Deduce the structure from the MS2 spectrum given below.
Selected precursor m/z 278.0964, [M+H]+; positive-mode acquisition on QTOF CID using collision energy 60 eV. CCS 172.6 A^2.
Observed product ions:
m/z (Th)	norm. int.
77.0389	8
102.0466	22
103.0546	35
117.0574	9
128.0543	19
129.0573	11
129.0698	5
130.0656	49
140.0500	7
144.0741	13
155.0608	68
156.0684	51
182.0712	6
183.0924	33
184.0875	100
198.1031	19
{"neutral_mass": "277.0885", "precursor_ion": "C13H16N3O2S+", "fragments": "184.0875 C11H10N3+, 156.0684 C10H8N2+, 155.0608 C10H7N2+", "diagnostic_ions": "77.0389 = phenyl", "formula": "C13H15N3O2S", "rdbe": "8", "groups": "sulfonamide, benzene ring, pyrimidine", "smiles": "CC(NS(C)(=O)=O)c1ccc(-c2cncnc2)cc1"}
